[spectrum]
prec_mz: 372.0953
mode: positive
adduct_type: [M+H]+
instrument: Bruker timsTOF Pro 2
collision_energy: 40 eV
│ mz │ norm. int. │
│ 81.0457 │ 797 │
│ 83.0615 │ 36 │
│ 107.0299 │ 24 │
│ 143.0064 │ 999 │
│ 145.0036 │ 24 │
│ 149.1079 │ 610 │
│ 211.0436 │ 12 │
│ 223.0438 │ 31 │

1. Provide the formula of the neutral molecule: C16H19ClFN3O2S
2. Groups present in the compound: sulfonamide, benzene ring, pyrazole, aryl fluoride, aryl chloride
3. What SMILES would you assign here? O=S(=O)(Cc1ccc(Cl)c(F)c1)NCc1ccn(C2CCCC2)n1
